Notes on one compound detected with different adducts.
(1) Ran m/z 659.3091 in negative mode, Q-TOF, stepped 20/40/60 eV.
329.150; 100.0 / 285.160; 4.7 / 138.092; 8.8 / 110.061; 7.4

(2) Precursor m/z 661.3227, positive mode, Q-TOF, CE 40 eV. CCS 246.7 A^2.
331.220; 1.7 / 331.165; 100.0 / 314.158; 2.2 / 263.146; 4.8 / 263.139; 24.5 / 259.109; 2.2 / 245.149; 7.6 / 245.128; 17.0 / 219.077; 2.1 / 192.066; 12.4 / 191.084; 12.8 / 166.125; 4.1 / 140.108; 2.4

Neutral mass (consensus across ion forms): 330.1582 from 659.3091 as [2M-H]-; 330.1577 from 661.3227 as [2M+H]+
Neutral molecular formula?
C18H22N2O4
Assign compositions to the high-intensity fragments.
from the [2M+H]+ precursor, 331.165 C18H23N2O4+, 263.139 C14H19N2O3+, 245.128 C14H17N2O2+, 192.066 C10H10NO3+
Identify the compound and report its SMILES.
CC1(C)CN(C(=O)C2CC2)CCN1C(=O)c1cccc(C(=O)O)c1
